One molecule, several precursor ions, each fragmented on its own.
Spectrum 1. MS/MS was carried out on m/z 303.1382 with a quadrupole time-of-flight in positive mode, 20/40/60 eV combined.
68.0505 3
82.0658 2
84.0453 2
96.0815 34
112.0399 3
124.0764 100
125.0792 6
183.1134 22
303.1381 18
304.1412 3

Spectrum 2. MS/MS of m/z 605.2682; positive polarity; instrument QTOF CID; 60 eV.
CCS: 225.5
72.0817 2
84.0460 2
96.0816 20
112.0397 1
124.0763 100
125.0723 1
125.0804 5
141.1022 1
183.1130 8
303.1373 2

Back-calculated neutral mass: 302.1309 from 303.1382 as [M+H]+; 302.1305 from 605.2682 as [2M+H]+.
FORMULA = C13H22N2O4S
FRAGMENTS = from the [M+H]+ precursor, 183.1134 C9H15N2O2+; 124.0764 C7H10NO+; 96.0815 C6H10N+; 68.0505 C4H6N+
SMILES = CC(C)(C)S(=O)(=O)CC(=O)NC1CC(=O)N(C2CC2)C1
